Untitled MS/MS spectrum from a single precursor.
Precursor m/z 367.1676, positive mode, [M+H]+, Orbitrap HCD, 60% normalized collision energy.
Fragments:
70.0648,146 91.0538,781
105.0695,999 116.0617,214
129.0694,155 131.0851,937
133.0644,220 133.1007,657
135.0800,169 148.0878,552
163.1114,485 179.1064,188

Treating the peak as [M+H]+ leaves a neutral of 367.1676 - 1.0073 = 366.1603 Da.
Even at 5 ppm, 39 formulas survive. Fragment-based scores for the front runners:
C18H26N2O4S -2.7 ppm, 100%
C18H23FN2O5 +3.3 ppm, 100%
C16H20F2N6O2 -3.4 ppm, 100%
C14H22N8O2S +4.6 ppm, 100%
The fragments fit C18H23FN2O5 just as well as C18H26N2O4S, but the true formula is C18H26N2O4S (-2.7 ppm, RDBE 7).
Breaking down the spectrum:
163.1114 C11H15O+, loss of C7H12N2O3S
148.0878 C10H12O+, loss of C8H15N2O3S
133.1007 C10H13+, loss of C8H14N2O4S
131.0851 C10H11+, loss of C8H16N2O4S
129.0694 C10H9+, loss of C8H18N2O4S
105.0695 C8H9+, loss of C10H18N2O4S
91.0538 C7H7+, loss of C11H20N2O4S; benzyl/tropylium
Product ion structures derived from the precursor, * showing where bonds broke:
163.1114 *c1cc(C(C)C)c(OC)cc1C
133.1007 *c1cc(C(C)C)c(*)cc1C
131.0851 *c1cc(C(C)C)c(*)cc1C
129.0694 *c1cc(C(C)C)c(*)cc1C
Structure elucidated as O=S(=O)(c1cc(C(C)C)c(OC)cc1C)N1CCN(C2CC2)C(=O)C1; its formula is C18H26N2O4S.
